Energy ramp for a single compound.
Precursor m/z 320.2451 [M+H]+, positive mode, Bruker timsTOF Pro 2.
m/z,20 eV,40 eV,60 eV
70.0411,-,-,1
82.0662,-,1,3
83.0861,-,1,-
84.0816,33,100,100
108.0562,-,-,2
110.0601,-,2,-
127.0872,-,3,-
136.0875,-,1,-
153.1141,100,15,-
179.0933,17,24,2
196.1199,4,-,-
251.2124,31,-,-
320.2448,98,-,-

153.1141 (C7H13N4+) dominates at low energy and 84.0816 (C5H10N+) at high energy.
Question: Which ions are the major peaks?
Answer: 251.2124 C15H27N2O+; 179.0933 C8H11N4O+; 153.1141 C7H13N4+; 84.0816 C5H10N+
Question: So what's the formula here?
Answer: C17H29N5O
Question: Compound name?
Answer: N-[4-(propan-2-yl)cyclohexyl]-3-(1H-1,2,4-triazol-1-yl)piperidine-1-carboxamide
Question: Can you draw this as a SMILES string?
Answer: CC(C)C1CCC(NC(=O)N2CCCC(n3cncn3)C2)CC1
